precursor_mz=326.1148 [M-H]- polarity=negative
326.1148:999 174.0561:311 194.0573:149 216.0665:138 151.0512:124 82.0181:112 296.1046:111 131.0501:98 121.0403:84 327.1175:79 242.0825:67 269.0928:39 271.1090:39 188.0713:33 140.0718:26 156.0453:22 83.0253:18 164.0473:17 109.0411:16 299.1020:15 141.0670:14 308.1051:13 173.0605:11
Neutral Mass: 327.1219
Candidate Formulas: C17H17N3O4 (+0.5 ppm), C10H14F5N7 (-3.1 ppm), C16H20F2NO2P (+6.4 ppm), C13H23ClFNO5 (-8.6 ppm); 53 CHNOPSFCl formulas within 10 ppm
Formula: C17H17N3O4
Rdbe: 11
Smiles: Cc1oc2ccccc2c1C(=O)NC1COCC1Oc1cn[nH]c1
Instrument: Bruker timsTOF Pro 2
Collision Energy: 20 eV
Ccs: 177.0
